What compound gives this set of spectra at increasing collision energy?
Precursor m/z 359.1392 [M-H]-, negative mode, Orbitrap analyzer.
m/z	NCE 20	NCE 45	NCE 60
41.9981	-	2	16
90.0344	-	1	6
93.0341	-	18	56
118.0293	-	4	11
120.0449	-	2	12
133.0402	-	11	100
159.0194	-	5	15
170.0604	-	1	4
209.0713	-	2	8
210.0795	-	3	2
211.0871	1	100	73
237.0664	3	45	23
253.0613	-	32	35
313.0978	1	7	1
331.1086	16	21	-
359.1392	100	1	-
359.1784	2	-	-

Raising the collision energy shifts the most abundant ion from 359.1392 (C22H19N2O3-) to 133.0402 (C7H5N2O-).
1. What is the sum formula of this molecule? C22H20N2O3
2. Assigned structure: CCOc1ccccc1C(=O)Nc1cccc(NC(=O)c2ccccc2)c1
